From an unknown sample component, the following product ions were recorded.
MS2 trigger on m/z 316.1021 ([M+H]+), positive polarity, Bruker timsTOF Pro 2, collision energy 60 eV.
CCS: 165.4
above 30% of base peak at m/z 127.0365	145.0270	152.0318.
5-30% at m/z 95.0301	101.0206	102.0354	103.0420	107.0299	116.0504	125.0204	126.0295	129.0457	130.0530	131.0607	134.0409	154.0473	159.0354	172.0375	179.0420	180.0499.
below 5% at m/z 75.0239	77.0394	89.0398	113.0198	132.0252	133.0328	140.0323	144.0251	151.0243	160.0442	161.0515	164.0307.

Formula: C12H12F3N5O2
Groups: urea, benzene ring, trifluoromethyl
Smiles: CCONC(=O)Nc1cn(-c2ccccc2C(F)(F)F)nn1
